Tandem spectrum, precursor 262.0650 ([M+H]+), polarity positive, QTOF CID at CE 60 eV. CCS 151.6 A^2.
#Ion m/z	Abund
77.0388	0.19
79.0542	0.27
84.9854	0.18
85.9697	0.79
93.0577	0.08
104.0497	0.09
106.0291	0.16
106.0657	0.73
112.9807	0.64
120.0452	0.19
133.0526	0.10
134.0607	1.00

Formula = C12H11N3O2S
Smiles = CC1COc2ccccc2N1C(=O)c1cnsn1
